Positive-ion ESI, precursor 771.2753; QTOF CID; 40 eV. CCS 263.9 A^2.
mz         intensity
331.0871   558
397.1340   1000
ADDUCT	[2M+Na]+
FORMULA	C20H20F2N2O3
RDBE	11
